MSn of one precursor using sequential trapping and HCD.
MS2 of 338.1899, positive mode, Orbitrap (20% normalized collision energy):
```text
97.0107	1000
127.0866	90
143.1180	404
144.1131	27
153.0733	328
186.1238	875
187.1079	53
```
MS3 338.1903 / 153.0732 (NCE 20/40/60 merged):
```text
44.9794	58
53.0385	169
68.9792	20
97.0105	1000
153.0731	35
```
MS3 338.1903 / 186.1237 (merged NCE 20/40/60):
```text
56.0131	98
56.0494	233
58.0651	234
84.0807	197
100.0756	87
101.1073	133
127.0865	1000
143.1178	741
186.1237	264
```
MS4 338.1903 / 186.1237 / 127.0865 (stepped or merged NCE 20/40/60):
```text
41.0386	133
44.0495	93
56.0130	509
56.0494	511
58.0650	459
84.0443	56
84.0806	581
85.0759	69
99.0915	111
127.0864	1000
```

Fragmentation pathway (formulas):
C17H28N3O2S+, minus C8H15N3O2 gives C9H13S+
C17H28N3O2S+, minus C9H12S gives C8H16N3O2+, minus C2H5NO gives C6H11N2O+
Adduct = [M+H]+
Formula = C17H27N3O2S
Smiles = CC(=O)N1CCCN(C(=O)NC(CC(C)C)c2cccs2)CC1
